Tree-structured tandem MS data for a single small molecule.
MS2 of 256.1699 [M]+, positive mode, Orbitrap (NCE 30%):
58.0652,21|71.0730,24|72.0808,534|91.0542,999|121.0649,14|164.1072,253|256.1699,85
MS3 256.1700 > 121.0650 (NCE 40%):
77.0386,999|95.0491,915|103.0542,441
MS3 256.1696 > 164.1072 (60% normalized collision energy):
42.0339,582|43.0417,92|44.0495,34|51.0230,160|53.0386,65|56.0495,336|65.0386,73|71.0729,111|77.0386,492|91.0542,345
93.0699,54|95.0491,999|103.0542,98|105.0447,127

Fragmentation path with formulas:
C17H22NO+ -(C9H13N)-> C8H9O+
C17H22NO+ -(C7H8)-> C10H14NO+
1. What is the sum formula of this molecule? C17H22NO+
2. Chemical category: Benzenoids > Benzene and substituted derivatives > Phenylmethylamines
3. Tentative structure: c1(OCC[N+](C)(C)Cc2ccccc2)ccccc1
4. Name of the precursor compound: Bephenium
